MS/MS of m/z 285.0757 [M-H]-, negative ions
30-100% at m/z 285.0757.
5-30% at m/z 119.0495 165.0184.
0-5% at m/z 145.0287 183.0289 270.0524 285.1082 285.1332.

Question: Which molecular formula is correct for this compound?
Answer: C16H14O5
Question: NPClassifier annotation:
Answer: Shikimates and Phenylpropanoids / Flavonoids
Question: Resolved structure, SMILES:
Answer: COc1cc(O)cc(O)c1C(=O)C=Cc1ccc(O)cc1
Question: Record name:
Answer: Helichrysetin
Question: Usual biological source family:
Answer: Zingiberaceae
Question: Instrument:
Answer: Orbitrap ID-X
Question: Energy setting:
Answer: NCE 20
